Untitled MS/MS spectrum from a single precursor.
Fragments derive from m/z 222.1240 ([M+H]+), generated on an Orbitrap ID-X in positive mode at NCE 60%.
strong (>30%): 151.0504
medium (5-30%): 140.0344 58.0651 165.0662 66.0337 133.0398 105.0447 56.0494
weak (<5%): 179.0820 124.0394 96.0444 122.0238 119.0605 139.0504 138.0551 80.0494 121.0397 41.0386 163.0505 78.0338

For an [M+H]+ ion, the uncharged species has mass 222.1240 - 1.0073 = 221.1167 Da.
5 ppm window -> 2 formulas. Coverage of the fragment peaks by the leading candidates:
C11H15N3O2 +1.3 ppm, 86%
C8H16FN3O3 -3.8 ppm, 13%
Assigned: C11H15N3O2; ppm error +1.3; rings + double bonds 6.
Peak-by-peak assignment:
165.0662 C8H9N2O2+, loss of C3H7N
151.0504 C7H7N2O2+, loss of C4H9N
133.0398 C7H5N2O+, loss of C4H11NO
66.0337 C4H4N+, loss of C7H12N2O2
58.0651 C3H8N+, loss of C8H8N2O2
Spectrum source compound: O=C(O)c1ccnc(N2CCCNCC2)c1, C11H15N3O2.
